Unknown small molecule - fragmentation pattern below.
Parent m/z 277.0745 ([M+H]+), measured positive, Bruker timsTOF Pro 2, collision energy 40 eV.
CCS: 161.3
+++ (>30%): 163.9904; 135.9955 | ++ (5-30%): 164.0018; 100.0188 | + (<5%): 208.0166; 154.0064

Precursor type [M+H]+; M(neutral) = 277.0745 - 1.0073 = 276.0672 Da.
Considering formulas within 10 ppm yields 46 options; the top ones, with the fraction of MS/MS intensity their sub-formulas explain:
C9H10F2N4O4 +0.8 ppm, 79%
C14H13ClN2O2 +2.4 ppm, 85%
C13H13N2O3P +3.1 ppm, 85%
No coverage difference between C14H13ClN2O2 and C13H13N2O3P was observed; formula = C14H13ClN2O2 (+2.4 ppm, RDBE 9).
Peak-by-peak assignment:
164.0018 C9H5ClO+, loss of C5H9N2O
163.9904 C8H3ClNO+, loss of C6H11NO
135.9955 C7H3ClN+, loss of C7H11NO2
100.0188 C7H2N+, loss of C7H12ClNO2
Which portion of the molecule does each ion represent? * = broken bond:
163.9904 *C(=O)c1cc(C#N)ccc1Cl
135.9955 *c1cc(C#N)ccc1Cl
100.0188 *c1ccc(C#N)cc1*
Record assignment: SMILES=N#Cc1ccc(Cl)c(C(=O)N2CCOCC23CC3)c1; formula=C14H13ClN2O2
